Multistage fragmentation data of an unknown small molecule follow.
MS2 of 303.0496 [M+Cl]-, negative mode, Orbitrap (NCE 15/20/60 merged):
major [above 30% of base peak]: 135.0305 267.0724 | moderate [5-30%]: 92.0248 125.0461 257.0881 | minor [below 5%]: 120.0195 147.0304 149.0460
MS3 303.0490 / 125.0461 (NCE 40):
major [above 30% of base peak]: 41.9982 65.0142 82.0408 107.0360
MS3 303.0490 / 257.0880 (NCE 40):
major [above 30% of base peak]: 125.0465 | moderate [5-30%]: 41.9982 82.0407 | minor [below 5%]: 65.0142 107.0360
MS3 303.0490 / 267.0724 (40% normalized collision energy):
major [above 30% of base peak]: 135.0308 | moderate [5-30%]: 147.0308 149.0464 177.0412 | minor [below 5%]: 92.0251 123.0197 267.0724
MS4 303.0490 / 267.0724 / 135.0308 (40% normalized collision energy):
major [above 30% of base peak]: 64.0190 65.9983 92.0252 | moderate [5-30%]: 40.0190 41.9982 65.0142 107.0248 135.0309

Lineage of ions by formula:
C10H12ClN4O5-, minus ClH gives C10H11N4O5-, minus C5H8O4 gives C5H3N4O-
{"formula": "C10H12N4O5", "smiles": "OCC1OC(n2ncc3c(O)ncnc32)C(O)C1O", "name": "(2R,3S,4R,5R)-2-(hydroxymethyl)-5-(4-hydroxypyrazolo[3,4-d]pyrimidin-1-yl)oxolane-3,4-diol"}
